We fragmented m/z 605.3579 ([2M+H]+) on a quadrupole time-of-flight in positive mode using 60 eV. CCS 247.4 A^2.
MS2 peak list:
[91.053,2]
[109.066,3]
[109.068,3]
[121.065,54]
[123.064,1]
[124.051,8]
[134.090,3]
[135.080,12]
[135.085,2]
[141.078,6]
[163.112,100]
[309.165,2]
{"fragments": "163.112 C11H15O+, 141.078 C5H9N4O+, 124.051 C5H6N3O+, 121.065 C8H9O+", "formula": "C16H22N4O2", "name": "1-[1-(4-methoxyphenyl)-2-methylpropyl]-3-(1-methyl-1H-pyrazol-3-yl)urea", "smiles": "COc1ccc(C(NC(=O)Nc2ccn(C)n2)C(C)C)cc1"}
